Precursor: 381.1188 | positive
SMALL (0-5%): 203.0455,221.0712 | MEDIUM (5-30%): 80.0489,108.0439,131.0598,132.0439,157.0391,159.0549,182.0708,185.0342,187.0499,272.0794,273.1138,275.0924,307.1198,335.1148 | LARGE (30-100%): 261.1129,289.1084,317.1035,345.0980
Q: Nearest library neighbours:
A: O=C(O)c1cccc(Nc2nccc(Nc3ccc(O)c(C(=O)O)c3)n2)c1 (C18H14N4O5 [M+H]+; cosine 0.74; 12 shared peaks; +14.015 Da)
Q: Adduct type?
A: [M+H]+
Q: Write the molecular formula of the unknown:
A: C19H16N4O5
Q: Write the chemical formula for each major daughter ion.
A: 345.0980 C19H13N4O3+; 317.1035 C18H13N4O2+; 289.1084 C17H13N4O+; 261.1129 C16H13N4+; 182.0708 C11H8N3+
Q: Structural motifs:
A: carboxylic acid, phenol, aniline nitrogen, benzene ring, pyrimidine
Q: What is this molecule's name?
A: 5-))2-)4-(Carboxymethyl)anilino(pyrimidin-4-yl(amino(-2-hydroxybenzoic acid
Q: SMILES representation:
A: O=C(O)Cc1ccc(Nc2nccc(Nc3ccc(O)c(C(=O)O)c3)n2)cc1
Q: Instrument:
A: Orbitrap ID-X
Q: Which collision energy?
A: NCE 60
